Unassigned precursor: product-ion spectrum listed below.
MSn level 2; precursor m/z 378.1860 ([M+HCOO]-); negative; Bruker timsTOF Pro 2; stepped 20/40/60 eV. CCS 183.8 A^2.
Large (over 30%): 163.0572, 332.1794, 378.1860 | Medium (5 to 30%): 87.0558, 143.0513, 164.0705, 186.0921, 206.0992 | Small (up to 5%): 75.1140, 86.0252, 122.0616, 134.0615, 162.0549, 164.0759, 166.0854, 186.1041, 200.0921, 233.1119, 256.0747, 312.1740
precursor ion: C16H26F2N3O5-
formula: C15H25F2N3O3
rdbe: 4
smiles: CN(CC(N)=O)CC1CN(C(=O)C2CCC(F)(F)CC2)CCO1
